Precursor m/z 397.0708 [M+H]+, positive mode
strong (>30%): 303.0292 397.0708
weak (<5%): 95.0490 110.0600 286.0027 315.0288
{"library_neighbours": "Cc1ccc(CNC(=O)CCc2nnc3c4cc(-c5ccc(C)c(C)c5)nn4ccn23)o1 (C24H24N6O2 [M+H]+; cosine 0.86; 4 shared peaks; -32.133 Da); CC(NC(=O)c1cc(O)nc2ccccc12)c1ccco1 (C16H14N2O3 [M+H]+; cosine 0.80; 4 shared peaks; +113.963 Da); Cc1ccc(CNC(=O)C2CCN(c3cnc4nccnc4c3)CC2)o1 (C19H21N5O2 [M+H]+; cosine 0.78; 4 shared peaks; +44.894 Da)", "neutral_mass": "396.0636", "formula": "C17H20N2O3S3", "fragments": "315.0288 C12H15N2O2S3+, 303.0292 C11H15N2O2S3+, 95.0490 C6H7O+", "smiles": "Cc1ccc(CNS(=O)(=O)c2cc(-c3nc(C(C)(C)C)cs3)cs2)o1", "name": "4-(4-tert-butyl-1,3-thiazol-2-yl)-N-[(5-methylfuran-2-yl)methyl]thiophene-2-sulfonamide", "instrument": "Orbitrap ID-X", "collision_energy": "NCE 20"}
